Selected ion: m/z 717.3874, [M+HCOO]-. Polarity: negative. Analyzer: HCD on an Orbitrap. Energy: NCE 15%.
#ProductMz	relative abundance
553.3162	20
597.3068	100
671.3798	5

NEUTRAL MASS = 672.3887
FORMULA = C39H52N4O6
PRECURSOR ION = C40H53N4O8-
GROUPS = amide; alcohol; carbamate; benzene ring
SMILES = CC(C)CC(NC(=O)C(Cc1ccccc1)CC(O)C(Cc1ccccc1)NC(=O)OC(C)(C)C)C(=O)NC(Cc1ccccc1)C(N)=O
